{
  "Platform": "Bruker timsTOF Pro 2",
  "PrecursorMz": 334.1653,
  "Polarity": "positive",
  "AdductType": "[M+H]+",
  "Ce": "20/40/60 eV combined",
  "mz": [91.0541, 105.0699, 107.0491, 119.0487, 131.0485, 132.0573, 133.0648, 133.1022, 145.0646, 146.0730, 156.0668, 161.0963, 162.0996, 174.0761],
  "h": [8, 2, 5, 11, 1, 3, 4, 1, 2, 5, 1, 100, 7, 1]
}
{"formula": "C18H23NO5", "fragments": "161.0963 C11H13O+; 146.0730 C10H10O+; 119.0487 C8H7O+; 107.0491 C7H7O+; 91.0541 C7H7+", "diagnostic_ions": "91.0541 = benzyl/tropylium", "groups": "amide, alcohol, benzene ring", "smiles": "CC1(C)CC(NC(=O)C2=CC(O)C(O)C(O)C2)c2ccccc2O1", "name": "(3R,4S,5R)-N-(2,2-dimethyl-3,4-dihydro-2H-1-benzopyran-4-yl)-3,4,5-trihydroxycyclohex-1-ene-1-carboxamide"}
